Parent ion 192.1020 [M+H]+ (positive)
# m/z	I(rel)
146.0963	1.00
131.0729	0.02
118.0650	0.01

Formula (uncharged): C11H13NO2
Library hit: 2-methyl-1,2,3,4-tetrahydroquinoline-4-carboxylic acid
What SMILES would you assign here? CC1CC(C(=O)O)c2ccccc2N1
Instrument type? Orbitrap ID-X
Which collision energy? 30% (normalized)
